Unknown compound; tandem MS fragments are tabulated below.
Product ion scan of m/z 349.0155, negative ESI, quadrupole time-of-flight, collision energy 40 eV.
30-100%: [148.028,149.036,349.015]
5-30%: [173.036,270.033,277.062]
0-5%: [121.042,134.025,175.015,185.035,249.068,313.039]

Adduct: [M-H]-
Formula: C16H12Cl2N2O3
Rdbe: 11
Groups: amide; benzene ring; aryl chloride
Smiles: O=C(CCc1cccc(Cl)c1Cl)Nc1ccc2oc(=O)[nH]c2c1
